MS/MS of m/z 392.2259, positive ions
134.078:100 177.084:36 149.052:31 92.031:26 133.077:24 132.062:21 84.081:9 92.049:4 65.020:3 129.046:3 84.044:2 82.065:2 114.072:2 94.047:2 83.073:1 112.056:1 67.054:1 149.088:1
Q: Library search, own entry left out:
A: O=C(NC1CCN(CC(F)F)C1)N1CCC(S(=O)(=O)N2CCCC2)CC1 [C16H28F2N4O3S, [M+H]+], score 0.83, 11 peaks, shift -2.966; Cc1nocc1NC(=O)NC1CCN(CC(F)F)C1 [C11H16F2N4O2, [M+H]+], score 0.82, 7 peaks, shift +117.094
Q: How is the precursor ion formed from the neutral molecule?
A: [M+H]+
Q: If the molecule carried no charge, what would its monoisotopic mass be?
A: 391.2184
Q: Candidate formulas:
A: C15H33N7OS2 (-0.5 ppm), C20H27F2N5O (+0.7 ppm), C19H35Cl2N3O (+7.4 ppm); 46 CHNOPSFCl formulas within 10 ppm
Q: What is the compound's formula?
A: C20H27F2N5O
Q: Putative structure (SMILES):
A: Cc1nc2ccccc2n1C1CCN(C(=O)NC2CCN(CC(F)F)C2)CC1
Q: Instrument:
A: Bruker timsTOF Pro 2
Q: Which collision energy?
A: 60 eV
Q: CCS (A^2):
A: 194.9
